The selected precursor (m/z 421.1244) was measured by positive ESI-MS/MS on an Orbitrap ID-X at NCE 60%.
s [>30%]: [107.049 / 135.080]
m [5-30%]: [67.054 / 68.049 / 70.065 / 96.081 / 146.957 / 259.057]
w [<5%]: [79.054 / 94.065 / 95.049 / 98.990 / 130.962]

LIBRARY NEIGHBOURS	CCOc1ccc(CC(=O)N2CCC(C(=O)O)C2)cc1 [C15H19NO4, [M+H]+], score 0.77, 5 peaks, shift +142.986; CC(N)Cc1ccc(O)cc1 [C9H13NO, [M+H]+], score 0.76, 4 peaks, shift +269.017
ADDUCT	[M+H]+
FORMULA	C20H24N2O4S2
FRAGMENTS	259.057 C10H15N2O2S2+, 135.080 C9H11O+, 107.049 C7H7O+
SMILES	CCOc1ccc(CC(=O)N2CC3CC2CC3NS(=O)(=O)c2cccs2)cc1
